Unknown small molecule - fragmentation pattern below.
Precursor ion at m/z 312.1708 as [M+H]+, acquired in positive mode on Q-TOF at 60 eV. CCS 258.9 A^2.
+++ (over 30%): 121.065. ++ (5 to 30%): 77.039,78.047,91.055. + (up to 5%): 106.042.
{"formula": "C18H21N3O2", "groups": "amide; methoxy; benzene ring; pyrazole", "smiles": "COc1ccc(Cn2nccc2NC(=O)CC2C=CCC2)cc1"}
